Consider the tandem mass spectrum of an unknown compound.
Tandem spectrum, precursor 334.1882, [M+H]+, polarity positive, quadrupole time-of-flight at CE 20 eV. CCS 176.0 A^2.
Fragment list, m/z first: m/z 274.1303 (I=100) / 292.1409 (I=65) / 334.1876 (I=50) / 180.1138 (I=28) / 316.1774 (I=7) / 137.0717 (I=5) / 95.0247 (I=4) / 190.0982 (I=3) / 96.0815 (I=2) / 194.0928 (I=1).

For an [M+H]+ ion, the uncharged species has mass 334.1882 - 1.0073 = 333.1809 Da.
10 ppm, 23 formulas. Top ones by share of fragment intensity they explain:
C14H28N3O4P -2.5 ppm, 98%
C16H23N5O3 +2.5 ppm, 100%
C11H24ClN9O +5.1 ppm, 98%
C10H24N9O2P +5.6 ppm, 98%
C16H23N5O3 was retained as the molecular formula: +2.5 ppm, RDBE 8, best fragment agreement.
Fragment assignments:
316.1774 C16H22N5O2+, loss of water (H2O)
292.1409 C13H18N5O3+, loss of propene (C3H6)
274.1303 C13H16N5O2+, loss of C3H8O
190.0982 C10H12N3O+, loss of C6H12N2O2
180.1138 C9H14N3O+, loss of C7H10N2O2
137.0717 C7H9N2O+, loss of C9H15N3O2
95.0247 C4H3N2O+, loss of C12H21N3O2
Pieces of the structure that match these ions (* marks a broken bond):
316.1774 *C1(Cc2nc(C)no2)CCCN(C(=O)c2ccnn2C(C)C)C1
292.1409 *n1nccc1C(=O)N1CCCC(O)(Cc2nc(C)no2)C1
274.1303 *n1nccc1C(=O)N1CCCC(*)(Cc2nc(C)no2)C1
137.0717 *C(=O)c1ccnn1C(C)C
Assigned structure Cc1noc(CC2(O)CCCN(C(=O)c3ccnn3C(C)C)C2)n1; molecular formula C16H23N5O3.
